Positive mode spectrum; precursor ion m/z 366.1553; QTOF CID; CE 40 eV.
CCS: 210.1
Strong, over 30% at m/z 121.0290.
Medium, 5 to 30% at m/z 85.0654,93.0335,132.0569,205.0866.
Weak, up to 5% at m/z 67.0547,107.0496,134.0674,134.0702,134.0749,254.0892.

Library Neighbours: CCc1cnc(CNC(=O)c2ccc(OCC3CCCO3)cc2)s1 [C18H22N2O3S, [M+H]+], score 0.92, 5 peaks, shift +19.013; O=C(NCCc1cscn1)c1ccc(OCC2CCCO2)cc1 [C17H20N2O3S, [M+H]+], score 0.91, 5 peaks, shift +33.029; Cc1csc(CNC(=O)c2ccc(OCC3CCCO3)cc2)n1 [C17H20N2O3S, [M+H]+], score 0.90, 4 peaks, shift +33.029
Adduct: [M+H]+
Candidate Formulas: C16H23ClF3N3O (-0.4 ppm), C19H19N5O3 (-2.1 ppm), C14H27F4NOS2 (+2.8 ppm), C14H28ClF3NO2P (-4.9 ppm), C15H27NO7S (-7.7 ppm); 73 CHNOPSFCl formulas within 10 ppm
Formula: C19H19N5O3
Smiles: O=C(Nc1ccc(-n2cnnn2)cc1)c1ccc(OCC2CCCO2)cc1
